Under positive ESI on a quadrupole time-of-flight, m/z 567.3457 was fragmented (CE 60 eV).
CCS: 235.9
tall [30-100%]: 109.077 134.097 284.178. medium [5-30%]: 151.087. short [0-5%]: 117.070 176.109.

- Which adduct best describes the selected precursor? [2M+H]+
- Identify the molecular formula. C17H21N3O
- For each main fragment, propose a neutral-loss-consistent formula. 284.178 C17H22N3O+, 176.109 C11H14NO+, 151.087 C8H11N2O+, 134.097 C9H12N+, 109.077 C6H9N2+
- In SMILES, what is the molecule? Cc1n[nH]c(C)c1CCC(=O)N1CCc2ccccc2C1
